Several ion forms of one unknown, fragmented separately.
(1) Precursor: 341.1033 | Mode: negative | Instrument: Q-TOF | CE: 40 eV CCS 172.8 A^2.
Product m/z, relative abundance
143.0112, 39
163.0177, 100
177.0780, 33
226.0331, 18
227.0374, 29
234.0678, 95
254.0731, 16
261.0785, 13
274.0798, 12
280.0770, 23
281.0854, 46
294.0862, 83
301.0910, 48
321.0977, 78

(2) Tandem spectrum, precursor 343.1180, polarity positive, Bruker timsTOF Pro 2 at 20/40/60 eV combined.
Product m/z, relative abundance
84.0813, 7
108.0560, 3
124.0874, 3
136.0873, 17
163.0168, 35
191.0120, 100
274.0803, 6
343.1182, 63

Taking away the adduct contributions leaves 342.1106 from 341.1033 as [M-H]-, 342.1107 from 343.1180 as [M+H]+.
Q: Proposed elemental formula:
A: C15H14F4N4O
Q: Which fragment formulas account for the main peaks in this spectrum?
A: from the [M+H]+ precursor, 191.0120 C8H3F4O+; 163.0168 C7H3F4+; 136.0873 C7H10N3+; 108.0560 C5H6N3+; 84.0813 C5H10N+
Q: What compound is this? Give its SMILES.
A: O=C(c1cccc(C(F)(F)F)c1F)N1CCCCC1c1nc[nH]n1
